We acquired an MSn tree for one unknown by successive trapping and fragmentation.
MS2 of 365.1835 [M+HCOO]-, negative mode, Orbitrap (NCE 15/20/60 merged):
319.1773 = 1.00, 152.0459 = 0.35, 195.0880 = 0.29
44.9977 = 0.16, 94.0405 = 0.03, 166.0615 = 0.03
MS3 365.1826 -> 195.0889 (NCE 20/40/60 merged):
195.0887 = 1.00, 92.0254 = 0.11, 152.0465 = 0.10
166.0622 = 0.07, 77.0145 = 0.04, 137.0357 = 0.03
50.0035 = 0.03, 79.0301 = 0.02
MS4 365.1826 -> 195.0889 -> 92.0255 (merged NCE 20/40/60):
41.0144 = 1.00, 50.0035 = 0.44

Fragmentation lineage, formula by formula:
C17H25N4O5- -(C9H14O3)-> C8H11N4O2- -(C4H9NO2)-> C4H2N3-
What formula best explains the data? C16H24N4O3
Structure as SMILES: COC(=O)c1nccc(NCCNC(=O)CC2CCCCC2)n1
